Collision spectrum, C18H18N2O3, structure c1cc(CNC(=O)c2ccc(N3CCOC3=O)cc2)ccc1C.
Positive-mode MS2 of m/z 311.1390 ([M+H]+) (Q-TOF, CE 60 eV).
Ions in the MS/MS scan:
s (30-100%): m/z 77.0388 [C6H5+]	79.0543 [C6H7+]	105.0703 [C8H9+]
m (5-30%): m/z 103.0547 [C8H7+]
w (0-5%): m/z 91.0544 [C7H7+]	117.0571 [C8H7N+]
